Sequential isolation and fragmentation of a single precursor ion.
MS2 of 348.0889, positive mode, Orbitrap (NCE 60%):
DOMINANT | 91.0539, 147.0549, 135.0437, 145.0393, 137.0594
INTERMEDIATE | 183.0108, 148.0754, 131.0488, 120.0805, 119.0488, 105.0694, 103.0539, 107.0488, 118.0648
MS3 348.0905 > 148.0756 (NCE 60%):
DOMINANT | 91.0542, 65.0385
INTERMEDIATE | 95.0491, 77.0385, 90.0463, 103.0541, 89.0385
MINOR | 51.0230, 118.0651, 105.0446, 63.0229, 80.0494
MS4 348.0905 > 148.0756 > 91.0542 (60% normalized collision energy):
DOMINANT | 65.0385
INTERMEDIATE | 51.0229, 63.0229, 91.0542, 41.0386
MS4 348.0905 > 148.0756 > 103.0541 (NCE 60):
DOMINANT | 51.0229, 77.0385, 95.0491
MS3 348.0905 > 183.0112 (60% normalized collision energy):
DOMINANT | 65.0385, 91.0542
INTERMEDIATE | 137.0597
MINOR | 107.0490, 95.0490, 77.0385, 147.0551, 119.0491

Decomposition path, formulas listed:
C17H18NO5S+ -(C8H8O4S)-> C9H10NO+ -(C2H3NO)-> C7H7+
C17H18NO5S+ -(C8H8O4S)-> C9H10NO+ -(CH3NO)-> C8H7+
C17H18NO5S+ -(C9H11NO2)-> C8H7O3S+
Which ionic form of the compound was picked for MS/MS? [M+H]+. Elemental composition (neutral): C17H17NO5S. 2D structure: O=C(O)c1cccc(CCNS(=O)(=O)c2ccc3c(c2)CCO3)c1.
